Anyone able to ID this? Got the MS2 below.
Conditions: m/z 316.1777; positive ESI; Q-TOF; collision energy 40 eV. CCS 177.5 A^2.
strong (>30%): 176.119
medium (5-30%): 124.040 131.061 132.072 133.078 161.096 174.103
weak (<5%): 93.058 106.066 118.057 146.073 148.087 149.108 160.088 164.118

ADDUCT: [M+H]+
FORMULA: C16H21N5O2
SMILES: Cc1nc(C(=O)N2CCCC2c2ccc(N(C)C)nn2)c(C)o1
